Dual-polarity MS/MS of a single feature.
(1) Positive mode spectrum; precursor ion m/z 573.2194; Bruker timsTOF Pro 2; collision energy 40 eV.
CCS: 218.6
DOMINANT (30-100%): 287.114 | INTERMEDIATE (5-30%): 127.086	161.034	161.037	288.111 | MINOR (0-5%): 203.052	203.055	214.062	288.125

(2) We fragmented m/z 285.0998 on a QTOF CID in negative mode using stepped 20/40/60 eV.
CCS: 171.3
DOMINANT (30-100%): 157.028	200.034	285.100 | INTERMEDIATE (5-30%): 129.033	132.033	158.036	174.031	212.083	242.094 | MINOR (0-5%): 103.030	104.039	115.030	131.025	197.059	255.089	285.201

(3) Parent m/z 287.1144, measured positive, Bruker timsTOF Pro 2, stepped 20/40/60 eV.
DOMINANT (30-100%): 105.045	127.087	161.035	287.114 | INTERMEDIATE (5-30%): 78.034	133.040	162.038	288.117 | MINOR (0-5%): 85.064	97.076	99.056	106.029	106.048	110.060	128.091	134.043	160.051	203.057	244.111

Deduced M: 286.1061 from 573.2194 as [2M+H]+, 286.1071 from 285.0998 as [M-H]-, 286.1071 from 287.1144 as [M+H]+.
1. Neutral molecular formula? C14H14N4O3
2. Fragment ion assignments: from the [M+H]+ precursor, 203.057 C9H7N4O2+, 133.040 C7H5N2O+, 127.087 C6H11N2O+, 105.045 C6H5N2+
3. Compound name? 4-[3-(oxan-3-yl)-1,2,4-oxadiazol-5-yl]-2,3-dihydro-1H-1,3-benzodiazol-2-one
4. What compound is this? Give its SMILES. O=c1[nH]c2cccc(-c3nc(C4CCCOC4)no3)c2[nH]1
